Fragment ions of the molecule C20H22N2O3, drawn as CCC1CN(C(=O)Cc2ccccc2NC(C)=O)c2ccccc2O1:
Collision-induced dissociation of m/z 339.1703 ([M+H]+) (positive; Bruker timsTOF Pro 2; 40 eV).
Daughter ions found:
TALL, > 30 %: m/z 134.0606
MEDIUM, 5–30 %: m/z 106.0656 / 164.1075
SHORT, ≤ 5 %: m/z 122.0606
Ion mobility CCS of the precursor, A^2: 179.6
